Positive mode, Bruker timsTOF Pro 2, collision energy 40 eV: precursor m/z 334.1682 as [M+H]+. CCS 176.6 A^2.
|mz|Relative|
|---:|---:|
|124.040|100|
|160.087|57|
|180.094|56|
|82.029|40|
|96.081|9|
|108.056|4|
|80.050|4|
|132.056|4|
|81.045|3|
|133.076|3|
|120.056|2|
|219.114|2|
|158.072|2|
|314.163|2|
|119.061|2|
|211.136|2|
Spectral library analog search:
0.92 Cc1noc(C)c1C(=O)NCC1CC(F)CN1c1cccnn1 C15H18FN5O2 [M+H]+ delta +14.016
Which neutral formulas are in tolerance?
C16H20FN5O2 (+2.5 ppm), C10H22F3N5O4 (-4.4 ppm), C9H25FN5O5P (+9.6 ppm); 38 CHNOPSFCl formulas within 10 ppm
Assigned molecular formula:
C16H20FN5O2
2D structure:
Cc1noc(C)c1C(=O)N(C)CC1CC(F)CN1c1cccnn1
